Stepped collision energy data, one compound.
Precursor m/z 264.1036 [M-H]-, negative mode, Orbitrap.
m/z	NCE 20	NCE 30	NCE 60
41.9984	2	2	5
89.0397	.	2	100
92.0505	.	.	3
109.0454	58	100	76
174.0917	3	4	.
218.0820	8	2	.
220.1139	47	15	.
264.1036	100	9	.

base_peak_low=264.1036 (C14H15FNO3-); base_peak_high=89.0397 (C7H5-)
1. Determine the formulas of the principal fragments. 220.1139 C13H15FNO-; 109.0454 C7H6F-; 89.0397 C7H5-
2. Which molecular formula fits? C14H16FNO3
3. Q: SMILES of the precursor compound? Cc1ccc(C(=O)N2CCC(C)(C(=O)O)C2)c(F)c1
